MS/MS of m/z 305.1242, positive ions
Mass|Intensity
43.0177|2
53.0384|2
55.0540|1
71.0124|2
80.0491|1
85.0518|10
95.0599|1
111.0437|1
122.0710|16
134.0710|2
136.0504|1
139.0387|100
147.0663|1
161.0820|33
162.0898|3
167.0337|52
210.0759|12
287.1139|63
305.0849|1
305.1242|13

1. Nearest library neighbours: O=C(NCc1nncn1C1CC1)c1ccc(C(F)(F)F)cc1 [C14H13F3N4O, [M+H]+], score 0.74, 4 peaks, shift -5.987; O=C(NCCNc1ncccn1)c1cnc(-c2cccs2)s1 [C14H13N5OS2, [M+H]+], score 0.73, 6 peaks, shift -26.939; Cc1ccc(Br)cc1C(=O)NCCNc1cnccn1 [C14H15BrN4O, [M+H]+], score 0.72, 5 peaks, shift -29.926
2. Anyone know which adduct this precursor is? [M+H]+
3. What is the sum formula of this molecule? C14H16N4O4
4. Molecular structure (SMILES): Cc1cc(=O)c(OCC(=O)NCCNc2ncccn2)co1
5. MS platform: Orbitrap ID-X
6. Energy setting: stepped or merged NCE 20/30/60
